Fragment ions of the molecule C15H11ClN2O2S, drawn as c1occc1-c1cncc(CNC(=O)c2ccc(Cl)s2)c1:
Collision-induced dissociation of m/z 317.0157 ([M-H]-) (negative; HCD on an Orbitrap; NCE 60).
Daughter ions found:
above 30% of base peak: 116.9564	80.9798 [C4HS-] | 5-30%: 144.0447
